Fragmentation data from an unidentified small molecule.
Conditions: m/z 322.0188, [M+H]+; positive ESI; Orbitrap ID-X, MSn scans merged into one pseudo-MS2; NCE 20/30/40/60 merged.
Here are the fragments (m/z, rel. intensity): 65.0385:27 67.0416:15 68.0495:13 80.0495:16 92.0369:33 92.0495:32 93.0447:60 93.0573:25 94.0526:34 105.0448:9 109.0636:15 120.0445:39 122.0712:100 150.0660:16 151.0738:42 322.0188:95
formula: C13H12BrN3O2
smiles: O=C(COc1ccc(Br)cc1)NN=Cc1ccc[nH]1
name: 2-(4-bromophenoxy)-N'-(1H-pyrrol-2-ylmethylene)acetohydrazide
